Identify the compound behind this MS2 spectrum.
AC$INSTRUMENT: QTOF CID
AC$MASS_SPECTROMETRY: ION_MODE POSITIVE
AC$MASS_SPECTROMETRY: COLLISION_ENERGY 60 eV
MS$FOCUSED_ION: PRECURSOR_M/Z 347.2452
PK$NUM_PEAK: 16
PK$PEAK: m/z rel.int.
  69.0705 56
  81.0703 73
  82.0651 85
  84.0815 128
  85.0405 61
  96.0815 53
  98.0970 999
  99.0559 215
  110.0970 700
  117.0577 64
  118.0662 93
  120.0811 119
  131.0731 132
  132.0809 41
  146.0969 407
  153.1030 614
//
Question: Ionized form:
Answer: [M+H]+
Question: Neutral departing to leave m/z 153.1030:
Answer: C11H18N2O
Question: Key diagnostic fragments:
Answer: 84.0815 = tetrahydropyridinium (piperidine type)
Question: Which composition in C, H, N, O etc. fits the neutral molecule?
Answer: C19H30N4O2
Question: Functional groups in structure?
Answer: amide; tertiary amine; aniline nitrogen; urea; benzene ring; piperidine
Question: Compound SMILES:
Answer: CC(C(=O)NC(=O)NC(C)(C)C)N1CCC(Nc2ccccc2)CC1
